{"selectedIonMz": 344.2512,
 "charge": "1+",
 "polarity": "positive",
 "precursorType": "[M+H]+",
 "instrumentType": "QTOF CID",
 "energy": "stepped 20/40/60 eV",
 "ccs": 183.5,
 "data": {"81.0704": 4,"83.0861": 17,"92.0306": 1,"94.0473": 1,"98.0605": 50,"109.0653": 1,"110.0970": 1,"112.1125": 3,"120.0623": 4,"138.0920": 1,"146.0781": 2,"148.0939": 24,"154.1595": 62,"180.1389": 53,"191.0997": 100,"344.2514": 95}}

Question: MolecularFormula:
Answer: C18H31F2N3O
Question: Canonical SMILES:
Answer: O=C(NC1CCN(CC(F)F)CC1)N(CC1CC1)C1CCCCC1
